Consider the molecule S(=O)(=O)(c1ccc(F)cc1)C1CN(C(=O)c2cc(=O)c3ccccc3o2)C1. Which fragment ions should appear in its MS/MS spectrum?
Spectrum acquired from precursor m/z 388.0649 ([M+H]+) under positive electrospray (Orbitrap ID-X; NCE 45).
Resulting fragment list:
strong (>30%): 142.996 123.035
medium (5-30%): 388.065 228.065 214.050 202.049 173.023 172.039 159.044 158.990 146.036 145.028 121.028 105.033 89.038 56.049
